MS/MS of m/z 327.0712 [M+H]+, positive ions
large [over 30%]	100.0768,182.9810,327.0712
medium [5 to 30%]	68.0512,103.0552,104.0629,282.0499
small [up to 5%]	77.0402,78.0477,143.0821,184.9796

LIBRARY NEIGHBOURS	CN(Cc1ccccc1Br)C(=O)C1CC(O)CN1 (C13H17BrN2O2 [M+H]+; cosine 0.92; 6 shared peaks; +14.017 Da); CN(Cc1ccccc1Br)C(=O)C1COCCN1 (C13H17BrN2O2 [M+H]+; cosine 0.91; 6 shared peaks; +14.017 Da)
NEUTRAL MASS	326.0630
FORMULA	C14H19BrN2O2
FRAGMENTS	282.0499 C13H17BrNO+; 182.9810 C8H8Br+; 104.0629 C8H8+; 100.0768 C5H10NO+; 68.0512 C4H6N+
SMILES	COC1CNC(C(=O)NCc2ccc(Br)cc2C)C1
INSTRUMENT	Bruker timsTOF Pro 2
COLLISION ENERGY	20/40/60 eV combined
CCS	173.8
